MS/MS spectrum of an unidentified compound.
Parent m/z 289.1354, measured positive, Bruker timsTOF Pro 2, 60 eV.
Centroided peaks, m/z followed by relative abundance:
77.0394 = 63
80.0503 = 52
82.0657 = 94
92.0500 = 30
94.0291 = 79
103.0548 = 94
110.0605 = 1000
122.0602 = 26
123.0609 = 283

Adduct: [M+H]+
Neutral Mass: 288.1274
Precursor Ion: C16H18FN2O2+
Fragments: 123.0609 C8H8F+; 110.0605 C6H8NO+; 82.0657 C5H8N+
Formula: C16H17FN2O2
Rdbe: 9
Groups: amide, benzene ring, pyridine, aryl fluoride
Smiles: Cc1ccc(OCC(=O)NCc2ccc(C)c(F)c2)cn1
